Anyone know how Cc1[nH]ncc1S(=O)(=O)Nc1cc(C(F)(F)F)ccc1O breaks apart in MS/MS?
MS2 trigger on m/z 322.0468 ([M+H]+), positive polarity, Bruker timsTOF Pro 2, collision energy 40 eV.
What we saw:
[81.045,27%] [C4H5N2+] [82.053,88%] [C4H6N2+] [83.061,92%] [C4H7N2+] [145.007,100%] [C4H5N2O2S+] [147.023,96%] [C4H7N2O2S+] [148.037,34%] [C6H5F3N+] [157.034,27%] [177.040,86%]
CCS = 169.4
